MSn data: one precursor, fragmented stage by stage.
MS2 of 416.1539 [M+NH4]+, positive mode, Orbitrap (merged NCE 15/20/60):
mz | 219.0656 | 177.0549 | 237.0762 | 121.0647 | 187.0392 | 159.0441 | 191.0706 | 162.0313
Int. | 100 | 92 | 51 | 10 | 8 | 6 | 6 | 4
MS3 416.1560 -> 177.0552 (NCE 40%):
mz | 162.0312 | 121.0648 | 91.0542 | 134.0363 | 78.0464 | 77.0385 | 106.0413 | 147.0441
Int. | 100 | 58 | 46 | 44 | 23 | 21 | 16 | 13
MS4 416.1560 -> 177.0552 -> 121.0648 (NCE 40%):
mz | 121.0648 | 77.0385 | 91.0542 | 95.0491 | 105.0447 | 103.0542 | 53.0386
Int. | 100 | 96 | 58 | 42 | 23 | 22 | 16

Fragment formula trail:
C18H26NO10+ -(C8H17NO7)-> C10H9O3+ -(C2O2)-> C8H9O+
formula: C18H22O10
class: Organic oxygen compounds > Organooxygen compounds > Carbohydrates and carbohydrate conjugates
smiles: COc1cc2occc2c(OC2OC(CO)C(O)C(O)C2O)c1CCC(=O)O
